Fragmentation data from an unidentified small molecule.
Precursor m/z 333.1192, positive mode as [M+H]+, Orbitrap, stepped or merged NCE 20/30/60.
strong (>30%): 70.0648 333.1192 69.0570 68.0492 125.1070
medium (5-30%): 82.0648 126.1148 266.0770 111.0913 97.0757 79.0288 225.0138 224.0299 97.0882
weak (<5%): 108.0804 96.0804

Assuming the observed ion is [M+H]+, M is 333.1192 - 1.0073 = 332.1119 Da.
A 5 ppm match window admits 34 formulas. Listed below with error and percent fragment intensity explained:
C13H18F2N4O2S +0.2 ppm, 98%
C15H16N4O5 -0.4 ppm, 98%
C14H22FN2O2PS -1.3 ppm, 100%
C21H14F2N2 -1.8 ppm, 98%
C15H22ClFN2OS -1.9 ppm, 100%
Both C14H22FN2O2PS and C13H18F2N4O2S rationalize the MS/MS pattern to the same extent, and the correct formula is C13H18F2N4O2S (+0.2 ppm, RDBE 6).
Candidate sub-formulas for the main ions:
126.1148 C7H14N2+, loss of C6H5F2N2O2S
125.1070 C7H13N2+, loss of C6H6F2N2O2S
111.0913 C6H11N2+, loss of C7H8F2N2O2S
82.0648 C5H8N+, loss of C8H11F2N3O2S
70.0648 C4H8N+, loss of C9H11F2N3O2S; pyrrolinium (proline/pyrrolidine immonium)
69.0570 C4H7N+, loss of C9H12F2N3O2S
68.0492 C4H6N+, loss of C9H13F2N3O2S
Candidate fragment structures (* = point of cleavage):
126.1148 *N(C1CC1)C1CCNC1
125.1070 *N(C1CC1)C1CCNC1
70.0648 *C1CCNC1
69.0570 *C1CCNC1
The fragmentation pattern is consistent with FC1(F)CC1n1ccc(S(=O)(=O)N(C2CC2)C2CCNC2)n1, formula C13H18F2N4O2S.
